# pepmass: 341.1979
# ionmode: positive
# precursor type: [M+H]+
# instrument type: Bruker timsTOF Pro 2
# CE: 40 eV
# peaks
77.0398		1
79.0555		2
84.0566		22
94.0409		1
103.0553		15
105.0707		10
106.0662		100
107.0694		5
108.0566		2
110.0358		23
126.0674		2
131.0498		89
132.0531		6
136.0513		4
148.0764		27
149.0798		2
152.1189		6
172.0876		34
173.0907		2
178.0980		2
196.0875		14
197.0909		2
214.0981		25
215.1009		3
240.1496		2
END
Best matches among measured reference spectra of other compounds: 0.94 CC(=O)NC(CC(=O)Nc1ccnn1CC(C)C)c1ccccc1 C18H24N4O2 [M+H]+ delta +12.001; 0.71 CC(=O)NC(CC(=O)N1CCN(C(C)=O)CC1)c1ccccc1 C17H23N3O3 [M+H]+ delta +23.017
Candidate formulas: C13H30Cl2N6 (-0.8 ppm), C19H24N4O2 (+2.1 ppm), C15H29FO7 (+2.6 ppm); 39 CHNOPSFCl formulas within 10 ppm
State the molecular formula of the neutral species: C19H24N4O2
Suggested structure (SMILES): CC(=O)NC(CC(=O)Nc1ccnn1C1CCCC1)c1ccccc1
